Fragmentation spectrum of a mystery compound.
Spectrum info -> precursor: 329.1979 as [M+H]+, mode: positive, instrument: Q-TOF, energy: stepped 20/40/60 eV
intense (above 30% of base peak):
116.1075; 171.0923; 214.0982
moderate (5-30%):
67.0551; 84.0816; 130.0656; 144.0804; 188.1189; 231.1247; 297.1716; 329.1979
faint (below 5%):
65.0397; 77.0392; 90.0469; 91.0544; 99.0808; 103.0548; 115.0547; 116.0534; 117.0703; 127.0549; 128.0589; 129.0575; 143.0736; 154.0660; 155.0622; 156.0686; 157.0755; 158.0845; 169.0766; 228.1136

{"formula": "C18H24N4O2", "smiles": "COC1CCC(NC(=O)NCCc2ccc(-n3cccn3)cc2)C1", "name": "3-(3-methoxycyclopentyl)-1-{2-[4-(1H-pyrazol-1-yl)phenyl]ethyl}urea"}
